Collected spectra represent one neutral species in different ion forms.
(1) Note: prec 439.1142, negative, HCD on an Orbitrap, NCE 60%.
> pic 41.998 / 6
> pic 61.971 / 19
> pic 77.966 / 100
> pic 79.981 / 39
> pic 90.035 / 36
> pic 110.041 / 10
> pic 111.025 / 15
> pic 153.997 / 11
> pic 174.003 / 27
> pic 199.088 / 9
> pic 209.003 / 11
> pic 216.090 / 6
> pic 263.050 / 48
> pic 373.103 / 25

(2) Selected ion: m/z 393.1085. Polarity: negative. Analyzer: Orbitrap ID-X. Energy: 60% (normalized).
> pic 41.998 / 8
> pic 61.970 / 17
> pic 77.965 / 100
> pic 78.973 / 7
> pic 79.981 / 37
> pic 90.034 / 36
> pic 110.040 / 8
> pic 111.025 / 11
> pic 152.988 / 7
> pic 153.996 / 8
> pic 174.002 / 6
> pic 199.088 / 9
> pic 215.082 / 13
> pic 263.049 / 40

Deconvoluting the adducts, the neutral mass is 394.1160 from 439.1142 as [M+HCOO]-; 394.1158 from 393.1085 as [M-H]-.
- Chemical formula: C19H20F2N2O3S
- Main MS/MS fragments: from the [M-H]- precursor, 263.049 C12H11N2O3S-, 90.034 C6H4N-, 79.981 H2NO2S-, 77.965 NO2S-, 61.970 NOS-
- Give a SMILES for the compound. NS(=O)(=O)c1cc(C(=O)N2CCCCC2Cc2ccc(F)cc2)ccc1F
